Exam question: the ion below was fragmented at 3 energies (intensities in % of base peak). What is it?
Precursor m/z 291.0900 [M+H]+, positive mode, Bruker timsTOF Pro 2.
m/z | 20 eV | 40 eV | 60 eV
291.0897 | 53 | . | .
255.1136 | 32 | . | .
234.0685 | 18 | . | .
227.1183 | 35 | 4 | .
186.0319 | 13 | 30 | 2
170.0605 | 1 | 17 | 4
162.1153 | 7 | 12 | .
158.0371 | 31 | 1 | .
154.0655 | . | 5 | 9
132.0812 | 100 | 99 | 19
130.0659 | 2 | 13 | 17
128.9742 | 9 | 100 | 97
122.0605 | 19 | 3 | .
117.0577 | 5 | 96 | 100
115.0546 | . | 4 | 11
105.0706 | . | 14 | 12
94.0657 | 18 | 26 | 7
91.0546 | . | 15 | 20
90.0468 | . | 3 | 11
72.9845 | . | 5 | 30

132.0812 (C9H10N+) is most intense at low collision energy but is overtaken by 117.0577 (C8H7N+) at high collision energy.
{"formula": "C15H15ClN2O2", "smiles": "CN1CCN(C(=O)c2ccc(Cl)o2)c2ccccc2C1"}
